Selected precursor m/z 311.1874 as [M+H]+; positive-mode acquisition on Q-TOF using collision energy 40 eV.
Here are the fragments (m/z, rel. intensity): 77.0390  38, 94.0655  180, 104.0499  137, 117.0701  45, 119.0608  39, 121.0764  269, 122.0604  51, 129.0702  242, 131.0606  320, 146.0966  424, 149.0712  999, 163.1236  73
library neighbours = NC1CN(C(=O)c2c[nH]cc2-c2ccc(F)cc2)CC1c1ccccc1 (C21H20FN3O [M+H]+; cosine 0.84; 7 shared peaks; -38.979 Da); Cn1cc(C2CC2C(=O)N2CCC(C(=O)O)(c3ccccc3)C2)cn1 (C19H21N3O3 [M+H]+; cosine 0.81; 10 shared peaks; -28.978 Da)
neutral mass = 310.1794
formula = C18H22N4O
diagnostic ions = 77.0390 = phenyl
smiles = CC(C)c1ncncc1C(=O)N1CC(N)C(c2ccccc2)C1
